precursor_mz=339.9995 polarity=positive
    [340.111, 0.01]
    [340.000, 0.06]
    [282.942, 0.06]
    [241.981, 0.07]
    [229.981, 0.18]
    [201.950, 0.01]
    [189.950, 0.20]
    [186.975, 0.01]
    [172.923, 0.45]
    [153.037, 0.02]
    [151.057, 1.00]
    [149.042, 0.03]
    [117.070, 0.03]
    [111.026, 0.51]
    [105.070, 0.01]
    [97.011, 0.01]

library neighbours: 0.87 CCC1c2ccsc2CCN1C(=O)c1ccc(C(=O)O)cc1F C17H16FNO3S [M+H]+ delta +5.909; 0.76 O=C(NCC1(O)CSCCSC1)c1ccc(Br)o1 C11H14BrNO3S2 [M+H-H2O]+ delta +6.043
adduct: [M+H]+
formula: C14H14BrNO2S
smiles: C(=O)(c1ccc(Br)o1)N(CCc1cccs1)C1CC1
instrument: Orbitrap ID-X
collision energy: 20% (normalized)
